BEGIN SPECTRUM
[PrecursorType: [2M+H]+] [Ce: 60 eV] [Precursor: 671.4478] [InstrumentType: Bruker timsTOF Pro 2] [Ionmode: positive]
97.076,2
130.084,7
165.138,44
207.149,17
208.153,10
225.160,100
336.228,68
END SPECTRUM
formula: C18H29N3O3
name: 1-{3-[3,5-dimethyl-1-(2-methylpropyl)-1H-pyrazol-4-yl]propanoyl}piperidine-2-carboxylic acid
smiles: Cc1nn(CC(C)C)c(C)c1CCC(=O)N1CCCCC1C(=O)O
